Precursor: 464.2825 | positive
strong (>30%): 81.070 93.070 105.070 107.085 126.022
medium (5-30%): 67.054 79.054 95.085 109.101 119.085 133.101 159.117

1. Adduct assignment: [M+H-2H2O]+
2. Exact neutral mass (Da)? 499.2968
3. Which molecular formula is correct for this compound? C26H45NO6S
4. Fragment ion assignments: 126.022 C2H8NO3S+, 107.085 C8H11+, 105.070 C8H9+, 93.070 C7H9+, 81.070 C6H9+
5. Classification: Bile acids, alcohols and derivatives
6. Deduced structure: CC(CCC(=O)NCCS(=O)(=O)O)C1CCC2C3CCC4CC(O)CCC4(C)C3CC(O)C12C
7. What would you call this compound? Taurodeoxycholic acid
8. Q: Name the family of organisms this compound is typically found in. Hominidae
9. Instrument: Orbitrap ID-X
10. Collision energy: NCE 60
